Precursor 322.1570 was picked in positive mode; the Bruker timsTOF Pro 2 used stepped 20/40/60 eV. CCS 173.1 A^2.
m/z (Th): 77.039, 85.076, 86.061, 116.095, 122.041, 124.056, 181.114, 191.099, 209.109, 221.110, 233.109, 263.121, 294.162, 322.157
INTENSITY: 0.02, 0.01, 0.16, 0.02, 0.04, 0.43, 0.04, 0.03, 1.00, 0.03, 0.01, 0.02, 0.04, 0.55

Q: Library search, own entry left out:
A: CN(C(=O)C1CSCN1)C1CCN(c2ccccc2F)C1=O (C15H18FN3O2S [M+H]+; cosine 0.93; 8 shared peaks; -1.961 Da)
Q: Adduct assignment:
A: [M+H]+
Q: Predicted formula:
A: C16H20FN3O3
Q: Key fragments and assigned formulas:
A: 294.162 C15H21FN3O2+; 209.109 C11H14FN2O+; 181.114 C10H14FN2+; 124.056 C7H7FN+; 86.061 C4H8NO+
Q: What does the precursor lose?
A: CO (carbon monoxide) to 294.162
Q: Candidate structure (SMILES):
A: CN(C(=O)C1CNCCO1)C1CCN(c2ccccc2F)C1=O
